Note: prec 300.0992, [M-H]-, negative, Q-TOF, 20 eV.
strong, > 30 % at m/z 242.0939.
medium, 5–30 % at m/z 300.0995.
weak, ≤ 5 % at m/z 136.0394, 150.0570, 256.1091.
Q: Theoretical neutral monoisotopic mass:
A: 301.1063
Q: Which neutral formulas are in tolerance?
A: C15H15N3O4 (+0.7 ppm), C13H20NO5P (-4.8 ppm), C10H24ClN3OS2 (+5.1 ppm); 39 CHNOPSFCl formulas within 10 ppm
Q: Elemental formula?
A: C15H15N3O4
Q: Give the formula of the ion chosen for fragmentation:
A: C15H14N3O4-
Q: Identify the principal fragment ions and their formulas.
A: 242.0939 C13H12N3O2-
Q: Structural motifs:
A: carboxylic acid; amide; benzene ring; pyrazole
Q: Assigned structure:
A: O=C(O)COc1cccc(C(=O)N2CCc3[nH]ncc3C2)c1
